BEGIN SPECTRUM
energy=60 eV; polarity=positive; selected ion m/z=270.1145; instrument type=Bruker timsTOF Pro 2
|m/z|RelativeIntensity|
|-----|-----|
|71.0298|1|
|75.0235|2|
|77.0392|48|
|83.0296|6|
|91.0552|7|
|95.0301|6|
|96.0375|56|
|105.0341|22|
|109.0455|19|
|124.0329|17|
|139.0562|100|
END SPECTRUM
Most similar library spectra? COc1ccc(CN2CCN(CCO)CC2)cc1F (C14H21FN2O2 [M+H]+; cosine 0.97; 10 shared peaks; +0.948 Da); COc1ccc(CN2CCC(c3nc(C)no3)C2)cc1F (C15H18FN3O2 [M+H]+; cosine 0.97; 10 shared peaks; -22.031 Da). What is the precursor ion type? [M+H]+. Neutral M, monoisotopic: 269.1063. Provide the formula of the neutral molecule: C13H16FNO4. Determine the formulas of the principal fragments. 139.0562 C8H8FO+; 109.0455 C7H6F+; 96.0375 C6H5F+. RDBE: 6. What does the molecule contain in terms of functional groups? carboxylic acid, amide, methoxy, benzene ring, aryl fluoride. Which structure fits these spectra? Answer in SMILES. COc1ccc(CC(=O)NC(C)(C)C(=O)O)cc1F.
